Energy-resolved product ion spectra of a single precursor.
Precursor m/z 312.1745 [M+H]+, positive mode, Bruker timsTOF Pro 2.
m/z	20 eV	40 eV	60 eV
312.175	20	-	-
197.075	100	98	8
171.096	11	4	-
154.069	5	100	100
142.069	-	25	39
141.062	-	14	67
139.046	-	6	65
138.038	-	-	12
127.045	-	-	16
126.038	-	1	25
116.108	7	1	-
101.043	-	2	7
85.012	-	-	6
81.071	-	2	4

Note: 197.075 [C9H13N2OS+] is the top peak at low CE, replaced by 154.069 [C8H12NS+] once the energy is high.
1. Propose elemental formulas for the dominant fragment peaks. 197.075 C9H13N2OS+, 171.096 C8H15N2S+, 154.069 C8H12NS+, 142.069 C7H12NS+, 141.062 C7H11NS+, 139.046 C7H9NS+, 138.038 C7H8NS+, 127.045 C6H9NS+
2. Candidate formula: C15H25N3O2S
3. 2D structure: C1CC(O)CC1CNC(=O)NCCc1nc(CC)c(C)s1
4. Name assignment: 3-[2-(4-ethyl-5-methyl-1,3-thiazol-2-yl)ethyl]-1-[(3-hydroxycyclopentyl)methyl]urea
